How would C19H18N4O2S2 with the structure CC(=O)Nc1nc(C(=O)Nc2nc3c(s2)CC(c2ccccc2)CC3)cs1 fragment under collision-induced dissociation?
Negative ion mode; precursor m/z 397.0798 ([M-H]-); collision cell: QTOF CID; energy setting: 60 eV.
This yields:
82.0318: 5,
83.0259: 8,
99.0028: 37,
107.0246: 28,
114.0025: 3,
150.0128: 100,
187.0604: 5,
214.0714: 6,
215.0052: 4,
217.0179: 18,
229.0777: 19,
254.0752: 38
CCS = 205.7
